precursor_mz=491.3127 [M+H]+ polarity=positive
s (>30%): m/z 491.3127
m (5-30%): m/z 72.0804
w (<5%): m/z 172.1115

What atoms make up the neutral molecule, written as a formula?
C28H38N6O2
Fragment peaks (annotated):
172.1115 C12H14N+, 72.0804 C4H10N+
Ontology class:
Piperidines / Benzylpiperidines
Structure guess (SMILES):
COc1cc2nc(N3CCCN(C)CC3)nc(NC3CCN(Cc4ccccc4)CC3)c2cc1OC
MS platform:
Orbitrap ID-X
Energy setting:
20% (normalized)
